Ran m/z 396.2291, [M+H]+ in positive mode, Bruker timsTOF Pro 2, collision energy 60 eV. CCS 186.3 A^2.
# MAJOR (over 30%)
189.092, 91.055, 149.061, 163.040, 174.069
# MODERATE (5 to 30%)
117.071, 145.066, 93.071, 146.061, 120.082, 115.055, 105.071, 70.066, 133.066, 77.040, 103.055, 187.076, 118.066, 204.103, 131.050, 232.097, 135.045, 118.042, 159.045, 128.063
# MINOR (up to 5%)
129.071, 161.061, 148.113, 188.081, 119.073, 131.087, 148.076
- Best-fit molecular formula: C23H29N3O3
- SMILES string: CN(C)Cc1ccc(CNC(=O)N2CCCC2c2cccc3c2OCCO3)cc1
